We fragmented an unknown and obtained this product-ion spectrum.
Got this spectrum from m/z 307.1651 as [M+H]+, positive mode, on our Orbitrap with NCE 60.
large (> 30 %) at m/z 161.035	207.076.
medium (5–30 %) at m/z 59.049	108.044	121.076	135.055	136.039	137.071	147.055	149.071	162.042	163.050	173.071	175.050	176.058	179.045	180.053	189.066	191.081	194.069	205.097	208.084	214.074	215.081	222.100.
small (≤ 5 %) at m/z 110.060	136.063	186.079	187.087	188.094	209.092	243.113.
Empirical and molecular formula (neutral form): C16H22N2O4. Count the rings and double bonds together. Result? 7. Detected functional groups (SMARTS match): lactam; carbamate; benzene ring. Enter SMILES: CCOC(=O)Nc1ccc2c(c1)N(CC)C(=O)C(C)(C)CO2.
